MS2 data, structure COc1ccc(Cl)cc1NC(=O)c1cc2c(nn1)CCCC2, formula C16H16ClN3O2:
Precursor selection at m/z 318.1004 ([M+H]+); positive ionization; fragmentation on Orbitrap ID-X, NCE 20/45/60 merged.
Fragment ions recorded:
79.054 <0.23> C6H7+, 91.054 <0.03> C7H7+, 93.057 <0.03> C6H7N+, 95.049 <0.06>, 103.054 <0.12>, 105.069 <0.43>, 106.065 <0.05> C7H8N+, 107.072 <0.07> C7H9N+, 116.049 <0.02> C8H6N+, 133.076 <0.06> C8H9N2+
134.083 <0.05> C8H10N2+, 166.005 <0.04> C8H5ClNO+, 168.992 <0.03> C7H4ClNO2+, 179.081 <0.10>, 258.079 <0.03> C14H13ClN3+, 274.074 <0.05> C14H13ClN3O+, 275.082 <0.09>, 300.090 <0.14> C16H15ClN3O+, 318.100 <1.00> C16H17ClN3O2+
